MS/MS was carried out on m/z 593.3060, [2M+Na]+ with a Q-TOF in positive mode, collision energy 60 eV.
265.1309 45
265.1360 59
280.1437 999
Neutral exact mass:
285.1590
Best-fit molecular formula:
C15H19N5O
Tentative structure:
Cc1ccccc1C1CCCN1C(=O)CCc1nn[nH]n1
